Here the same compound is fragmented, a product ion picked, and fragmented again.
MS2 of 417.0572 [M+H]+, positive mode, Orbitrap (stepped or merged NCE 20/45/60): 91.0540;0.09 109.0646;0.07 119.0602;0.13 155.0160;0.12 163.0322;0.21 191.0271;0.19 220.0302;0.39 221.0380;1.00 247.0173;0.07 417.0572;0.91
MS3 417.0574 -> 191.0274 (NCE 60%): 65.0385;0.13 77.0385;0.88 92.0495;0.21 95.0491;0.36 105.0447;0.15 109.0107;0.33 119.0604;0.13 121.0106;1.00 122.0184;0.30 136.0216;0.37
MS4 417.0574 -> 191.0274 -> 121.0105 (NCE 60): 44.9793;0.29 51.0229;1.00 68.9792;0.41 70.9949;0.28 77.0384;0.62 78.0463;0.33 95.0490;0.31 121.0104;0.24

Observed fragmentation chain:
C19H17N2O5S2+ -(C10H10O4S)-> C9H7N2OS+ -(C2H2N2O)-> C7H5S+
Question: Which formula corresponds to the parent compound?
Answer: C19H16N2O5S2
Question: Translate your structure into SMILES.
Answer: C(=O)(CS(=O)(=O)c1ccc(C)cc1)Nc1nc(-c2ccc3c(c2)OCO3)cs1
